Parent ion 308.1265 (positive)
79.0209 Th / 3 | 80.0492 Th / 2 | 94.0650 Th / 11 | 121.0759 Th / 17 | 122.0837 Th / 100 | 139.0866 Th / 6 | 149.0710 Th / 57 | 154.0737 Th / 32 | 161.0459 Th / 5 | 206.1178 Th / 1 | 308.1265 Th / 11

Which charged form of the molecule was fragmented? [M+H]+. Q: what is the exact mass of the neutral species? 307.1182. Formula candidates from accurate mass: C14H18ClN5O (-2.5 ppm), C11H21N3O5S (-3.2 ppm), C6H20Cl2FN9 (-3.4 ppm), C15H13N7O (+3.5 ppm); 22 CHNOPSFCl formulas within 5 ppm. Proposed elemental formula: C15H13N7O. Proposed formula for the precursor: C15H14N7O+. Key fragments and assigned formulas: 122.0837 C7H10N2+, 121.0759 C7H9N2+. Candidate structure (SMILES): CN(C)c1cc(-c2nc(-c3cnc4cnccn34)no2)ccn1. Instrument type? Orbitrap ID-X. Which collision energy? 30% (normalized).
